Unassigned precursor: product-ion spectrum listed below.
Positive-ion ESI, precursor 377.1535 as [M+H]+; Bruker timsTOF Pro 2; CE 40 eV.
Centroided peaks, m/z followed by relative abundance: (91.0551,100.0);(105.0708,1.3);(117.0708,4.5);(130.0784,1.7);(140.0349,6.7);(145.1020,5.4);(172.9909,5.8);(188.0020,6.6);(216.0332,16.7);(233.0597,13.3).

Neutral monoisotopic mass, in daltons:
376.1457
Parent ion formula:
C19H25N2O4S+
Give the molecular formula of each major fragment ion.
233.0597 C16H9O2+; 216.0332 C8H10NO4S+; 188.0020 C6H6NO4S+; 172.9909 C6H5O4S+; 91.0551 C7H7+
m/z 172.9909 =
C6H5O4S+
From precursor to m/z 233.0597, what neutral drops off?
C3H16N2O2S
Top-ranked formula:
C19H24N2O4S
Rings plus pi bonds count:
9
Detected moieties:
amide; sulfonamide; benzene ring; furan
Structure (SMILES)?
Cc1oc(C(=O)NCC2(c3ccccc3)CCC2)cc1S(=O)(=O)N(C)C
